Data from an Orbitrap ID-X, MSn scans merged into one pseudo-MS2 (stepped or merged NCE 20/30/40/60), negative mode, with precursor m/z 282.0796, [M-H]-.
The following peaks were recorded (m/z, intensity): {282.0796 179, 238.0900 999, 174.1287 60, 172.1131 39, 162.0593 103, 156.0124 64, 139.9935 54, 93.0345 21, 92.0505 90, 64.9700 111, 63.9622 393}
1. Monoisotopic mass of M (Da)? 283.0878
2. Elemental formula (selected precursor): C13H16NO4S-
3. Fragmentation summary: 238.0900 C12H16NO2S-, 162.0593 C6H12NO2S-, 156.0124 C6H6NO2S-, 64.9700 HO2S-, 63.9622 O2S-
4. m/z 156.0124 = C6H6NO2S-
5. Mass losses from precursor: CO2 (carbon dioxide) to 238.0900
6. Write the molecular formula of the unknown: C13H17NO4S
7. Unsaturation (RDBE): 6
8. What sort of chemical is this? Benzenoids > Benzene and substituted derivatives > Benzenesulfonamides
9. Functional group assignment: carboxylic acid, sulfonamide, benzene ring
10. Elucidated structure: O=C(O)c1ccc(S(=O)(=O)NC2CCCCC2)cc1
